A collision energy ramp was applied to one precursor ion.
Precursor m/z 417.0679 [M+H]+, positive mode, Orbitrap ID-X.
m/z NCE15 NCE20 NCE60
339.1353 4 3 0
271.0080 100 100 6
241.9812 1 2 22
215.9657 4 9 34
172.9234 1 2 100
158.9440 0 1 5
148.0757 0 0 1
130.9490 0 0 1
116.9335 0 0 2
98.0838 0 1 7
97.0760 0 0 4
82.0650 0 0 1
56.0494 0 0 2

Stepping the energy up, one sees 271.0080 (C10H12BrN2O2+) lose its lead to 172.9234 (C5H2BrO2+).
formula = C17H17BrN6O2
smiles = c1(C(=O)N2CCN(Cc3nnnn3-c3ccccc3)CC2)ccc(Br)o1
